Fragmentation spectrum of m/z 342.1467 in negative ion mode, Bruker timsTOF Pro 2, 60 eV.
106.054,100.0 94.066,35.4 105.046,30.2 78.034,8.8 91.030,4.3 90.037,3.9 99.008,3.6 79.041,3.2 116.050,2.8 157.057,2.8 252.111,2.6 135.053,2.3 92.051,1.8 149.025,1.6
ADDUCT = [M-H]-
CANDIDATE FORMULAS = C11H21N9O2S (+0.2 ppm), C18H21N3O4 (+2.2 ppm), C16H26FN3S2 (-3.6 ppm), C14H25F3NO3P (+4.6 ppm), C11H26N3O7P (+9.1 ppm); 50 CHNOPSFCl formulas within 10 ppm
FORMULA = C18H21N3O4
FRAGMENTS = 106.054 C6H6N2-, 105.046 C6H5N2-, 78.034 C5H4N-
SMILES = COCc1cccc(CN2C(=O)CC(C(=O)O)C2c2cnn(C)c2)c1
